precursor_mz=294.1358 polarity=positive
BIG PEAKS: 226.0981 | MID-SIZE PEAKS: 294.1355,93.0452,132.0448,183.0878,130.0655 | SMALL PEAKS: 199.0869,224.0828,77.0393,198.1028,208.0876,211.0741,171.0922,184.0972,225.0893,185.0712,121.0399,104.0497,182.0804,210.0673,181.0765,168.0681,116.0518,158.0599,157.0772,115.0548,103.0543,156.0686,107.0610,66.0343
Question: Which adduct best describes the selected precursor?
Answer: [M+H]+
Question: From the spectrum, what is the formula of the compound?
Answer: C16H15N5O
Question: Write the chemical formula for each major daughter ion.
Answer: 226.0981 C13H12N3O+, 224.0828 C13H10N3O+, 132.0448 C8H6NO+, 93.0452 C5H5N2+, 77.0393 C6H5+
Question: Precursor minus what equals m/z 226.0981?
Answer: C3H4N2
Question: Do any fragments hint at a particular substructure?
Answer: 77.0393 = phenyl
Question: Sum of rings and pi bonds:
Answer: 12
Question: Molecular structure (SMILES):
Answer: Cc1cnc(C(=O)Nc2cccc(Cn3ccnc3)c2)cn1
Question: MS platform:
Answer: Bruker timsTOF Pro 2
Question: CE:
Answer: stepped 20/40/60 eV
Question: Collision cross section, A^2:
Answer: 175.7
